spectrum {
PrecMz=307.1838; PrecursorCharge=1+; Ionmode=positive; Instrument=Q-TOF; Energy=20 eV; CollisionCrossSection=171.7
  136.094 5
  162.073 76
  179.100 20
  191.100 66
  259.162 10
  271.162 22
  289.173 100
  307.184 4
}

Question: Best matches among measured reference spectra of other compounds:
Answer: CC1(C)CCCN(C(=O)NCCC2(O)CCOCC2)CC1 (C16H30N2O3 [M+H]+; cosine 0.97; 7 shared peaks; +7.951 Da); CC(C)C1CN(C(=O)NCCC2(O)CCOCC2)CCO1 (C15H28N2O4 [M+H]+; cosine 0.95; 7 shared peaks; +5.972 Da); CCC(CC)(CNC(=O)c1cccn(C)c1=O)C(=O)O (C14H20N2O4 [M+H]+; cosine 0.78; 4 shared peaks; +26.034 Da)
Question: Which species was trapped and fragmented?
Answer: [M+H]+
Question: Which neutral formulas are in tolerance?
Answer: C14H24F2N2O3 (+3.3 ppm), C10H23FN8S (+4.8 ppm), C15H31O2PS (-5.6 ppm), C17H23FN2O2 (+7.1 ppm), C12H24ClFN6 (+9.9 ppm); 21 CHNOPSFCl formulas within 10 ppm
Question: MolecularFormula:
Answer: C14H24F2N2O3
Question: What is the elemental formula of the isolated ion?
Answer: C14H25F2N2O3+
Question: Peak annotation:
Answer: 289.173 C14H23F2N2O2+, 191.100 C8H13F2N2O+, 162.073 C7H10F2NO+
Question: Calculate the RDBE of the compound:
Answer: 3
Question: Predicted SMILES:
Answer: O=C(NCCC1(O)CCOCC1)N1CCC(C(F)F)CC1
Question: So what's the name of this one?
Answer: 4-(difluoromethyl)-N-[2-(4-hydroxyoxan-4-yl)ethyl]piperidine-1-carboxamide
